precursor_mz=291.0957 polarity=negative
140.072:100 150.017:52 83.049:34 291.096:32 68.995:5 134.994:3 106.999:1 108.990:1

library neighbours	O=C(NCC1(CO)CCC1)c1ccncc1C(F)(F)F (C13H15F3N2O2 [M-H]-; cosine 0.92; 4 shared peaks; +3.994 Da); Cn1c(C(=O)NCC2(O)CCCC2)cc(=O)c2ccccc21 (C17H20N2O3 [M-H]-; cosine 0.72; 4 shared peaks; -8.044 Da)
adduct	[M-H]-
formula	C12H15F3N2O3
fragments	150.017 C5H3F3NO-, 140.072 C7H10NO2-, 83.049 C5H7O-, 68.995 CF3-
smiles	Cc1noc(C(F)(F)F)c1C(=O)NCC1(CO)CCC1
instrument	Bruker timsTOF Pro 2
collision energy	20/40/60 eV combined
ccs	167.4
